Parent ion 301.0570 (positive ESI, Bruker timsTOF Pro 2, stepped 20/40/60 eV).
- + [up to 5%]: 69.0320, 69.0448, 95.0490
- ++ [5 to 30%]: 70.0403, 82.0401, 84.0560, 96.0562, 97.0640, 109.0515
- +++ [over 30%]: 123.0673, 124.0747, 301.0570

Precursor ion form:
[M+H]+
Exact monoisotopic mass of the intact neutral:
300.0493
Possible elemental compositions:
C11H10F2N4O2S (+1.6 ppm), C9H12F3N2O4P (+3.5 ppm), C13H11ClF2N2O2 (+6.7 ppm), C17H8N4S (+9.2 ppm), C8H14F2N4O2S2 (-9.7 ppm); 61 CHNOPSFCl formulas within 10 ppm
What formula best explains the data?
C11H10F2N4O2S
Which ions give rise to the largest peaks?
84.0560 C3H6N3+; 82.0401 C3H4N3+; 70.0403 C2H4N3+
What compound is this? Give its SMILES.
O=S(=O)(c1cccc(F)c1F)N1CCCn2ncnc21
What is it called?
4-(2,3-difluorobenzenesulfonyl)-4H,5H,6H,7H-[1,2,4]triazolo[1,5-a]pyrimidine
